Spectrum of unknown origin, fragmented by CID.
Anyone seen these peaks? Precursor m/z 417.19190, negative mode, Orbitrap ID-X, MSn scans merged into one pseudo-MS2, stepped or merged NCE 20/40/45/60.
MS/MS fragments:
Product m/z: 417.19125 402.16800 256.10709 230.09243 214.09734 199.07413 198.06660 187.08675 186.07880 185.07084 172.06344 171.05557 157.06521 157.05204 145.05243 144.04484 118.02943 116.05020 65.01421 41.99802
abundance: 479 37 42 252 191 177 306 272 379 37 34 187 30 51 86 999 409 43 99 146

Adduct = [M-H]-
Formula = C24H26N4O3
Smiles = c1(CCNC(=O)Cc2c(-c3ccc(OC)cc3)n[nH]c2C)c[nH]c2ccc(OC)cc12
